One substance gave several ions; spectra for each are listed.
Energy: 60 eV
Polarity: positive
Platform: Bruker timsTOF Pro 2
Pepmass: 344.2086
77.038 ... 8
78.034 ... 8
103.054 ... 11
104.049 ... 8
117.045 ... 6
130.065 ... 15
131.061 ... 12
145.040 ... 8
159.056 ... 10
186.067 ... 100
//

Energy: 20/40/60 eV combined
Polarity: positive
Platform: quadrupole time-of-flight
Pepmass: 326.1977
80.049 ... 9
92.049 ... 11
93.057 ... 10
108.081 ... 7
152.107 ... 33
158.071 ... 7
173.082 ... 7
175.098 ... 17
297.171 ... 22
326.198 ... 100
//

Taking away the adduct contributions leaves 343.2013 from 344.2086 as [M+H]+, 343.2010 from 326.1977 as [M+H-H2O]+.
- Top-ranked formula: C18H25N5O2
- Determine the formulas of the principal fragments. from the [M+H]+ precursor, 186.067 C10H8N3O+; 159.056 C9H7N2O+; 145.040 C8H5N2O+; 78.034 C5H4N+
- Tentative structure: CCC(O)CN1CCN(C(=O)c2cn(C)nc2-c2cccnc2)CC1
